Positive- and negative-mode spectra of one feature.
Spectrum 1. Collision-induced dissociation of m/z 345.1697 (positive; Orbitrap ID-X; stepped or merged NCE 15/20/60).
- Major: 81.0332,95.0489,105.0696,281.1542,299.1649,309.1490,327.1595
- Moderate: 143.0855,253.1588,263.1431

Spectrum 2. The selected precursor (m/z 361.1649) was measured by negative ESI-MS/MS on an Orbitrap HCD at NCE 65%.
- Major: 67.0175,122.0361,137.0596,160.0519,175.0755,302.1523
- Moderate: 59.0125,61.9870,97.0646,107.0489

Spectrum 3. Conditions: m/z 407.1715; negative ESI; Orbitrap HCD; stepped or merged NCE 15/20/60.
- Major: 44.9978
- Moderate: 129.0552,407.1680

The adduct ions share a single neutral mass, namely 362.1730 from 345.1697 as [M+H-H2O]+, 362.1722 from 361.1649 as [M-H]-, 362.1733 from 407.1715 as [M+HCOO]-.
1. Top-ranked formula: C20H26O6
2. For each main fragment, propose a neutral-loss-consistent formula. from the [M+H-H2O]+ precursor, 327.1595 C20H23O4+, 309.1490 C20H21O3+, 299.1649 C19H23O3+, 281.1542 C19H21O2+, 95.0489 C6H7O+
3. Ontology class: Terpene lactones
4. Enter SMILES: CC1CC(O)C2(CO)C(CO)=CCCC2C12CC(c1ccoc1)OC2=O
